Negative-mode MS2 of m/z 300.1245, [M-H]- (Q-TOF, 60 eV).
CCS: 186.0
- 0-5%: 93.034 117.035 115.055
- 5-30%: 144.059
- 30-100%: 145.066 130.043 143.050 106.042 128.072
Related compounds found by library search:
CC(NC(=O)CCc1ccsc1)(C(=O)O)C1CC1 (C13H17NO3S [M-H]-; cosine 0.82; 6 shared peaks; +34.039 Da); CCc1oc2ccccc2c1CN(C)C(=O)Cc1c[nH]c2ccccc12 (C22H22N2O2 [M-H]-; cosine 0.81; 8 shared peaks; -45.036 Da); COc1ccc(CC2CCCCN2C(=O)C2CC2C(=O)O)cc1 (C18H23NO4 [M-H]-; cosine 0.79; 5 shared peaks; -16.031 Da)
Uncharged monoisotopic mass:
301.1314
Chemical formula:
C17H19NO4
RDBE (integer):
9
Enter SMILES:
CC(C(=O)N1CCC(C)(C(=O)O)C1)c1cc2ccccc2o1
